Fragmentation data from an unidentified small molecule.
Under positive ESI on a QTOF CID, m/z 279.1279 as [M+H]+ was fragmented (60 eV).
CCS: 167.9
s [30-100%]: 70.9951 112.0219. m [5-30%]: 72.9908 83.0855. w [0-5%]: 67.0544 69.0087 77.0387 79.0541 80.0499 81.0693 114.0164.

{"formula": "C13H18N4OS", "smiles": "C1CCCC(c2nnc(NCc3csc(C)n3)o2)C1"}
